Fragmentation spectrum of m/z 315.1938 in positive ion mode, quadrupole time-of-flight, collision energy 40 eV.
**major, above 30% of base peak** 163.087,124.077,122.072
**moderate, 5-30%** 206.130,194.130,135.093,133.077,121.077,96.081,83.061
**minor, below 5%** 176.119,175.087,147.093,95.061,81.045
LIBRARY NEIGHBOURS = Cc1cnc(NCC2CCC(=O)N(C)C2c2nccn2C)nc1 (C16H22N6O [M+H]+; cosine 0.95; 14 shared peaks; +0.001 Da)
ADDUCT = [M+H]+
NEUTRAL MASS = 314.1855
FORMULA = C16H22N6O
PRECURSOR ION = C16H23N6O+
SMILES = Cc1nccc(NCC2CCC(=O)N(C)C2c2nccn2C)n1
